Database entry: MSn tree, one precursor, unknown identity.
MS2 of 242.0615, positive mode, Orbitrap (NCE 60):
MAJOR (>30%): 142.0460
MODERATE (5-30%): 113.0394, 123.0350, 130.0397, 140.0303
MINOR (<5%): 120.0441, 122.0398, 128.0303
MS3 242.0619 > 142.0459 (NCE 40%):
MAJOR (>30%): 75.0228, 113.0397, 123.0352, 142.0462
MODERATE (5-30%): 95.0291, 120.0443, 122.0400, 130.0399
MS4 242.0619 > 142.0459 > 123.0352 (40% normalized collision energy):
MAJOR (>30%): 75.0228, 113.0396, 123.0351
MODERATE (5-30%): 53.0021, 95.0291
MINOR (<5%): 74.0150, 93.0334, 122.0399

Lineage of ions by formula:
C11H10F2NO3+ -(C4H4O3)-> C7H6F2N+
- State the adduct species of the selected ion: [M+H]+
- Which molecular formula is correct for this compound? C11H9F2NO3
- Give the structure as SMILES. O=C(O)C1CC(=O)N(c2c(F)cccc2F)C1
